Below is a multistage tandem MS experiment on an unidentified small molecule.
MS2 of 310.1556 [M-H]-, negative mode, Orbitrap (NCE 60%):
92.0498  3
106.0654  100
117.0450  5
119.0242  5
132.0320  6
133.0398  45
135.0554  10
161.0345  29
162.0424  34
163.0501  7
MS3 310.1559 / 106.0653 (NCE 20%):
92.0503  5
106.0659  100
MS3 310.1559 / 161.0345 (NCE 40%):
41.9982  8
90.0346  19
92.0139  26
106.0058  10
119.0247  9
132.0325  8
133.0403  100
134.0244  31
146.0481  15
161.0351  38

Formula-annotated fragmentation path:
C18H20N3O2-, minus C11H12N2O2 gives C7H8N-
C18H20N3O2-, minus C10H15N gives C8H5N2O2-
1. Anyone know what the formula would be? C18H21N3O2
2. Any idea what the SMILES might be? CN(CCCNc1cccc2c1NC(=O)CO2)c1ccccc1
